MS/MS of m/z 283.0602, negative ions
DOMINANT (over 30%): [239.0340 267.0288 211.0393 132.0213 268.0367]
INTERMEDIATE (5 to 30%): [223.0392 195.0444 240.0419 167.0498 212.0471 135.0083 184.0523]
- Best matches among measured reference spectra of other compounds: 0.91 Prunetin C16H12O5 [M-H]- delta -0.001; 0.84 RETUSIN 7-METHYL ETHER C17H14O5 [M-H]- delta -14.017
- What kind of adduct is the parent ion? [M-H]-
- exact_mass_neutral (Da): 284.0685
- Formula: C16H12O5
- What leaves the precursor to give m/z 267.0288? CH4
- Compound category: Phenylpropanoids and polyketides > Isoflavonoids > O-methylated isoflavonoids
- Origin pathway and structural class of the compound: Shikimates and Phenylpropanoids / Isoflavonoids
- Structure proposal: COc1ccc(-c2coc3cc(O)cc(O)c3c2=O)cc1
- Compound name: biochanin A
- Most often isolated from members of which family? Fabaceae
- Which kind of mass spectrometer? Orbitrap ID-X
- Energy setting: NCE 60%
